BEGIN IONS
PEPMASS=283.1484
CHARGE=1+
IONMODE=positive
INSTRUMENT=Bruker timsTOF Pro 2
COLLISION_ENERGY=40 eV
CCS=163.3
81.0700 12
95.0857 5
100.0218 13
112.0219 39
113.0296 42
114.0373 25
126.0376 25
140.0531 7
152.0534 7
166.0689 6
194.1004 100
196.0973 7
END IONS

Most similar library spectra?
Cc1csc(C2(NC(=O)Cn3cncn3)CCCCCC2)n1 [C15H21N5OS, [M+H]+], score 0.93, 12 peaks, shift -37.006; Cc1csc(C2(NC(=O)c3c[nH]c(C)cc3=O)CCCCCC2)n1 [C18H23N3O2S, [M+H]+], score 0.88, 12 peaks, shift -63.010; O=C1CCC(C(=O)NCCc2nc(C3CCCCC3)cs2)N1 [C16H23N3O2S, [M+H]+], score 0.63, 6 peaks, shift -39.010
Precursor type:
[M+H]+
Which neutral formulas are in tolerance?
C14H22N2O2S (+3.3 ppm), C12H24FO4P (+5.3 ppm), C11H26N2O2S2 (-8.7 ppm); 22 CHNOPSFCl formulas within 10 ppm
Molecular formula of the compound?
C14H22N2O2S
Please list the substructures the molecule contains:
amide; methoxy; thiazole
Proposed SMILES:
COCC(=O)NC1(c2nc(C)cs2)CCCCCC1
